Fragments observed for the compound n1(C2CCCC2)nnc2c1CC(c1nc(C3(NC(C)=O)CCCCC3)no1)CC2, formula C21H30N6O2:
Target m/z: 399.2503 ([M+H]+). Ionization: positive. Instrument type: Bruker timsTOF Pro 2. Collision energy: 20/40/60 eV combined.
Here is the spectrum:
peaks = [(399.2514,100,"C21H31N6O2+"),(98.0974,16,"C6H12N+"),(260.1516,13,"C13H18N5O+"),(122.0723,13,"C6H8N3+"),(123.0927,11,"C7H11N2+"),(272.1517,10,"C14H18N5O+"),(94.0661,9,"C6H8N+"),(150.0673,8,"C7H8N3O+"),(162.1288,7),(122.0609,6,"C7H8NO+"),(192.0886,6,"C8H10N5O+"),(244.1461,4,"C14H18N3O+"),(331.1889,3,"C16H23N6O2+"),(81.0710,3,"C6H9+"),(140.1090,3,"C8H14NO+"),(340.2138,3,"C19H26N5O+")]
Collision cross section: 192.0
